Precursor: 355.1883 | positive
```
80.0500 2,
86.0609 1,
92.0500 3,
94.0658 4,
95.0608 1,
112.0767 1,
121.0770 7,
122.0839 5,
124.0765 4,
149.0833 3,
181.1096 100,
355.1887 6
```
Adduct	[M+H]+
Neutral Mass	354.1804
Formula	C18H22N6O2
Smiles	COC1CN(Cc2nc(CCc3ccccc3)no2)CC1c1c[nH]nn1
Instrument	Bruker timsTOF Pro 2
Collision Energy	stepped 20/40/60 eV
Ccs	180.3
